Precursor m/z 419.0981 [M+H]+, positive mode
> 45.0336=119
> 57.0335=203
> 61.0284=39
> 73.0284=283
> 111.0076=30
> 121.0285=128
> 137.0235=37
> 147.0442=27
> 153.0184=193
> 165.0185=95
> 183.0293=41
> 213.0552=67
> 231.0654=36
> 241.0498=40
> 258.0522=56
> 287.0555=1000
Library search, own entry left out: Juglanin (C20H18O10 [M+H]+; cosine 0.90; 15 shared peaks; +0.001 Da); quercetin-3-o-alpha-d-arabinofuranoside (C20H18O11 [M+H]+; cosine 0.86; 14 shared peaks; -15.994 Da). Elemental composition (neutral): C20H18O10. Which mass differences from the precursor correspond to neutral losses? C5H8O4 (an anhydropentose) to 287.0555. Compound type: Flavonoid glycosides. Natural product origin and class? Shikimates and Phenylpropanoids > Flavonoids > Flavonols. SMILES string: c1(-c2oc3cc(O)cc(O)c3c(=O)c2OC2OCC(O)C(O)C2O)ccc(O)cc1. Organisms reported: Rosa gallica, Rosa chinensis. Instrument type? Orbitrap ID-X. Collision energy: NCE 60%.
